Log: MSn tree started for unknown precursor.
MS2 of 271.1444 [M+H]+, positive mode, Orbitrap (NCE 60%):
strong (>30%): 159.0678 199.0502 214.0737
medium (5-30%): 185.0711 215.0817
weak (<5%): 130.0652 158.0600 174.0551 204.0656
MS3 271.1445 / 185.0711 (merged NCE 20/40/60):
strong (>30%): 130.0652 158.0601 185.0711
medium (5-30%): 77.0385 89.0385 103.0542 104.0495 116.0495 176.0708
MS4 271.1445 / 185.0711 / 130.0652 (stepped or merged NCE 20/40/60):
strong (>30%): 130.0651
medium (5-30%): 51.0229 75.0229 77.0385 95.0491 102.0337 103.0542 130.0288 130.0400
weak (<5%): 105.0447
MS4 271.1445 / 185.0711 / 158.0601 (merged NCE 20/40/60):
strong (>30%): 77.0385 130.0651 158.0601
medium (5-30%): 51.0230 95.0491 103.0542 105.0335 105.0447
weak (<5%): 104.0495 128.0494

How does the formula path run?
C16H19N2O2+, minus C5H10O gives C11H9N2O+, minus C2HNO gives C9H8N+
C16H19N2O2+, minus C5H10O gives C11H9N2O+, minus CHN gives C10H8NO+
Top-ranked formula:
C16H18N2O2
Compound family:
Organoheterocyclic compounds > Quinolines and derivatives > Pyrroloquinolines
What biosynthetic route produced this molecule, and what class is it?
Alkaloids; Anthranilic acid alkaloids
Assigned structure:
CCC(C)C1NC(=O)c2c1n(C)c1ccccc1c2=O
Compound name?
Quinolactacin A
Genus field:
Penicillium
